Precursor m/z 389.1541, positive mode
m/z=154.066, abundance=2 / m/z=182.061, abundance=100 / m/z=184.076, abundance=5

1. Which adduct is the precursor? [M+H]+
2. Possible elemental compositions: C28H20O2 (+1.3 ppm), C20H24N2O4S (+3.0 ppm), C12H20N8O7 (+3.4 ppm), C16H30ClFO5S (-4.7 ppm), C18H23F3N2O2S (+9.2 ppm); 126 CHNOPSFCl formulas within 10 ppm
3. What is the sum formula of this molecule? C20H24N2O4S
4. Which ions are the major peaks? 184.076 C12H10NO+; 182.061 C12H8NO+
5. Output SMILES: CS(=O)(=O)c1cccc(Oc2ncccc2CNC2COC3(CCC3)C2)c1
6. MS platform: Bruker timsTOF Pro 2
7. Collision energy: 60 eV
8. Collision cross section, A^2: 189.1
